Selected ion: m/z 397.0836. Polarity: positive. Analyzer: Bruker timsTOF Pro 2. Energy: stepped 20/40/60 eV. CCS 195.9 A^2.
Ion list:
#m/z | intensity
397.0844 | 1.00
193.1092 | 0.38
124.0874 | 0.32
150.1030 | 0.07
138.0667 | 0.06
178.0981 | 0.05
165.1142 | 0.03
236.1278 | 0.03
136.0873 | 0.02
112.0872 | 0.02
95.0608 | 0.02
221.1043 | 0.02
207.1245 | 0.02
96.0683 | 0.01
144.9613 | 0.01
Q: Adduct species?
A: [M+H]+
Q: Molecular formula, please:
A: C17H18Cl2N4O3
Q: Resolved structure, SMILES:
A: Cc1cc(N2CCC(NC(=O)COc3ccc(Cl)c(Cl)c3)C2=O)n(C)n1
